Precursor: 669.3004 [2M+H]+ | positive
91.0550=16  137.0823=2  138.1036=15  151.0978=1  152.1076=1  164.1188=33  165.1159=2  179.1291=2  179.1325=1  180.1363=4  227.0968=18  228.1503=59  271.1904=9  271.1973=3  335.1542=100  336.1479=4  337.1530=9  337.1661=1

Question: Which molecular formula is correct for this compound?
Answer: C16H22N4O2S
Question: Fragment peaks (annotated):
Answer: 227.0968 C9H15N4OS+, 164.1188 C9H14N3+, 138.1036 C7H12N3+, 91.0550 C7H7+
Question: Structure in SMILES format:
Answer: CC(NS(=O)(=O)Cc1ccccc1)c1nnc2n1CCCCC2
Question: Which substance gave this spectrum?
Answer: 1-phenyl-N-(1-{5H,6H,7H,8H,9H-[1,2,4]triazolo[4,3-a]azepin-3-yl}ethyl)methanesulfonamide
Question: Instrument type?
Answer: Bruker timsTOF Pro 2
Question: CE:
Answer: 60 eV
Question: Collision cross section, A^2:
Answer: 250.2
